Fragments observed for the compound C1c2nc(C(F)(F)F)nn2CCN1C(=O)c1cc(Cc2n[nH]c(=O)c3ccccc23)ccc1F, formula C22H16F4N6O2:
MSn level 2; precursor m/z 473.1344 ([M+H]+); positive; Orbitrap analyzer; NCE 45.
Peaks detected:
strong (>30%): 137.039 [C8H6FO+] 281.072 [C16H10FN2O2+] 305.084
medium (5-30%): 130.028 [C8H4NO+] 159.055 [C9H7N2O+] 253.077 261.065 [C16H9N2O2+] 323.095
weak (<5%): 103.054 135.044 233.070 [C15H9N2O+] 239.061 264.045 [C16H7FNO2+]
